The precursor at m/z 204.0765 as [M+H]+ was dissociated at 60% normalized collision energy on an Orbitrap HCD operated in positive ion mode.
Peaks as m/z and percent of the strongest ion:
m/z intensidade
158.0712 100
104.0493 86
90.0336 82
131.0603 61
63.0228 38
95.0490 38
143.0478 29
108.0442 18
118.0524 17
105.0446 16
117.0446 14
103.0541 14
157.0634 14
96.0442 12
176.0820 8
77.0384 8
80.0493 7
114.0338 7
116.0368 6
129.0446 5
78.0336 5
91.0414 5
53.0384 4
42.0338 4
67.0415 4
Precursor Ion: C10H10N3O2+
Formula: C10H9N3O2
Smiles: Cn1cc(-c2ccc(C(=O)O)nc2)cn1
